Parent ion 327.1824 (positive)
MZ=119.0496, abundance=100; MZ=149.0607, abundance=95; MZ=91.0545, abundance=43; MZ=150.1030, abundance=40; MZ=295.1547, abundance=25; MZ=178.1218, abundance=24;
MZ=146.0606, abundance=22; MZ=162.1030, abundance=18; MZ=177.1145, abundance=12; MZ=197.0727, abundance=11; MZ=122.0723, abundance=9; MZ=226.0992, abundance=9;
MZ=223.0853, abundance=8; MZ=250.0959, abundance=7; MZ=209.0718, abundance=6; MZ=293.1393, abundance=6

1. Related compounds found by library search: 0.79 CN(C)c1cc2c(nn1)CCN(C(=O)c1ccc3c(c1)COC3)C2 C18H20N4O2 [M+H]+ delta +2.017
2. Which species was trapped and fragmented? [M+H]+
3. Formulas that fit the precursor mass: C11H22N10S (+0.5 ppm), C18H22N4O2 (+2.6 ppm), C14H30O6S (-3.6 ppm), C13H28FN2O4P (-6.0 ppm), C15H23F5N2 (-9.2 ppm); 33 CHNOPSFCl formulas within 10 ppm
4. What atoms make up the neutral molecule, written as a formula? C18H22N4O2
5. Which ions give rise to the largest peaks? 295.1547 C17H19N4O+, 150.1030 C8H12N3+, 149.0607 C9H9O2+, 119.0496 C8H7O+, 91.0545 C7H7+
6. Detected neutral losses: CH4O (methanol) to 295.1547
7. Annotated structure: c12nnc(NCC)cc1CN(C(=O)c1ccccc1COC)CC2
8. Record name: N-ethyl-6-[2-(methoxymethyl)benzoyl]-5H,6H,7H,8H-pyrido[4,3-c]pyridazin-3-amine
9. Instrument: Bruker timsTOF Pro 2
10. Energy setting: 40 eV
11. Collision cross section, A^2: 176.3
